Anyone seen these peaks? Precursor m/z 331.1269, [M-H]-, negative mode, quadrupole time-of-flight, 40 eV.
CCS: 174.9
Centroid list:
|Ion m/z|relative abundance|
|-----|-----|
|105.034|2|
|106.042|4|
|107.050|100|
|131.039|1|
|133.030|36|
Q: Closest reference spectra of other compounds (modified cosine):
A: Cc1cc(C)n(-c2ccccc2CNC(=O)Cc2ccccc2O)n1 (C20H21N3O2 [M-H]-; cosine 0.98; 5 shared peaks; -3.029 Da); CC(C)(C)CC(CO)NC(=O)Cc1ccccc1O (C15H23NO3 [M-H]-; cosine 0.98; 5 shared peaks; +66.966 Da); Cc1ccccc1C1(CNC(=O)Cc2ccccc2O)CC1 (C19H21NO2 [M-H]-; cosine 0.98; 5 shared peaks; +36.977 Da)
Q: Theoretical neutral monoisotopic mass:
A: 332.1336
Q: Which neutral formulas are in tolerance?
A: C13H16N8O3 (-1.1 ppm), C18H18F2N2O2 (+1.6 ppm), C15H22ClF5 (+3.5 ppm), C21H17FN2O (+5.1 ppm), C12H23ClF2N2O4 (+8.2 ppm); 60 CHNOPSFCl formulas within 10 ppm
Q: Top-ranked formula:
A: C18H18F2N2O2
Q: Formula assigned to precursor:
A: C18H17F2N2O2-
Q: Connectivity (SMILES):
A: O=C(Cc1ccccc1O)NC1CCN(c2ccc(F)cc2F)C1
